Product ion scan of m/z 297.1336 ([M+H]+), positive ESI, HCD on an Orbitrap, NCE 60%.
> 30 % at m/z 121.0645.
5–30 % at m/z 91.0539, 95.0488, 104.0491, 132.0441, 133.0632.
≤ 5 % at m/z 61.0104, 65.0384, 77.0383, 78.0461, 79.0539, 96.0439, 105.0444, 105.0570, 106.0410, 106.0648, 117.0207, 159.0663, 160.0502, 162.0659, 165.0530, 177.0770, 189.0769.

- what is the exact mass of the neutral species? 296.1273
- Annotated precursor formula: C16H17N4O2+
- Empirical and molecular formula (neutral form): C16H16N4O2
- Which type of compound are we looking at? Organoheterocyclic compounds > Benzotriazoles
- Identify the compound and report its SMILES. COc1ccc(CNC(=O)c2ccc3c(c2)nnn3C)cc1
- Name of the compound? N-[(4-METHOXYPHENYL)METHYL]-1-METHYL-1H-1,2,3-BENZOTRIAZOLE-5-CARBOXAMIDE
